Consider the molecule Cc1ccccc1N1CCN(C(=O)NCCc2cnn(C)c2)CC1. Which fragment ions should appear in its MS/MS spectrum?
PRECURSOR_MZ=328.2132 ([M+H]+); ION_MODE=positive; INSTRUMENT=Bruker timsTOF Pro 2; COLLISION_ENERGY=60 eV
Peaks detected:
91.054 | 31; 105.071 | 5; 106.065 | 10; 107.073 | 5; 109.076 | 13; 115.055 | 5; 117.058 | 17; 117.070 | 6; 118.065 | 40; 119.073 | 74; 120.080 | 26; 131.073 | 4; 132.081 | 17; 134.097 | 100; 146.097 | 6; 177.139 | 8
Ion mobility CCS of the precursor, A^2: 172.2
